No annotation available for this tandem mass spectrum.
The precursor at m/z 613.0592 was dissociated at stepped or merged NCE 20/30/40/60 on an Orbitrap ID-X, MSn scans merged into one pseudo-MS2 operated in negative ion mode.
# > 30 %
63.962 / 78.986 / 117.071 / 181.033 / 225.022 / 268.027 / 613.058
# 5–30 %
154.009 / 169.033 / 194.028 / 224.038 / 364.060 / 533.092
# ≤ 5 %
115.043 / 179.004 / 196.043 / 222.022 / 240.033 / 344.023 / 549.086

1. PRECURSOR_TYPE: [M-H]-
2. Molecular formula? C29H24Cl2N2O7S
3. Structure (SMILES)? CS(=O)(=O)c1cccc(CC(NC(=O)c2c(Cl)cc3c(c2Cl)CCN(C(=O)c2ccc4ccoc4c2)C3)C(=O)O)c1
4. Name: Lifitegrast
